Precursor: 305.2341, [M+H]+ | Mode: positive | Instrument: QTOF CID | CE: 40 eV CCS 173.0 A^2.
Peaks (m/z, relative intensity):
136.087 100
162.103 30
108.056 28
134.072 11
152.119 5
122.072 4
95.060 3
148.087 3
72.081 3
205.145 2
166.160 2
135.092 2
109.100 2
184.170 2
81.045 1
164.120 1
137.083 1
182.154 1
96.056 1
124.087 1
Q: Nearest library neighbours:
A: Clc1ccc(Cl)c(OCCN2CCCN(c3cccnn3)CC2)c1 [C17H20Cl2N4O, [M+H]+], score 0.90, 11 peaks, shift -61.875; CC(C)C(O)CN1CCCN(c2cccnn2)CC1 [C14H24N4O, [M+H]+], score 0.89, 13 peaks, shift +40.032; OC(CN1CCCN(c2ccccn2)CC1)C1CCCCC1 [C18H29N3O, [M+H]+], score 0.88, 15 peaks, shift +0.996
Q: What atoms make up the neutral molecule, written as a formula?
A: C17H28N4O
Q: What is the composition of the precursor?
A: C17H29N4O+
Q: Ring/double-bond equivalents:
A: 6
Q: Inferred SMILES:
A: OC(CN1CCCN(c2cccnn2)CC1)C1CCCCC1
